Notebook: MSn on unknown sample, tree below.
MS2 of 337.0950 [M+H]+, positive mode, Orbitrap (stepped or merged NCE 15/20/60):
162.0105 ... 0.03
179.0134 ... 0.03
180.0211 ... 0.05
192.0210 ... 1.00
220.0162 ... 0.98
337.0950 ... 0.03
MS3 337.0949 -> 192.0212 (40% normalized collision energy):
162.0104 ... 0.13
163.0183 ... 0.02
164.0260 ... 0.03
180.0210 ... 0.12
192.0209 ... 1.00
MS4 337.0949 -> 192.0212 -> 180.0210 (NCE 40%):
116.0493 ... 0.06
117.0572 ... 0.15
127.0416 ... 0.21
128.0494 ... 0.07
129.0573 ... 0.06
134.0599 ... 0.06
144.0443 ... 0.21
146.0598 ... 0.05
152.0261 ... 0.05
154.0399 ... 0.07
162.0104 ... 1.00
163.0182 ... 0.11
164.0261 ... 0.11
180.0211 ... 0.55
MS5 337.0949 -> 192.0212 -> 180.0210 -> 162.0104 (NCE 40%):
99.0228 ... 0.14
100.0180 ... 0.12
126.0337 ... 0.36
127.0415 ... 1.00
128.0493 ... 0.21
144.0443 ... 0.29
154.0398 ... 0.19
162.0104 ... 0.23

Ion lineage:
C16H18ClN2O4+ -(C6H11NO3)-> C10H7ClNO+ -(C)-> C9H7ClNO+ -(H2O)-> C9H5ClN+
1. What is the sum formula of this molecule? C16H17ClN2O4
2. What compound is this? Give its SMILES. O=C(O)CCCCNC(=O)COc1ccc(Cl)c2cccnc12
